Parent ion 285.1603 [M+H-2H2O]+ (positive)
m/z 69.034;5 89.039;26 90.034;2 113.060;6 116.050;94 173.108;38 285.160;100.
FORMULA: C17H24N2O4
PRECURSOR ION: C17H21N2O2+
FRAGMENTS: 173.108 C11H13N2+, 116.050 C8H6N+, 113.060 C6H9O2+, 89.039 C7H5+, 69.034 C4H5O+
SMILES: O=C(COCC1CCCO1)NC1CCCOC1c1ccncc1
NAME: 2-[(oxolan-2-yl)methoxy]-N-[(2R,3S)-2-(pyridin-4-yl)oxan-3-yl]acetamide
INSTRUMENT: Bruker timsTOF Pro 2
COLLISION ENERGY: stepped 20/40/60 eV
CCS: 169.5
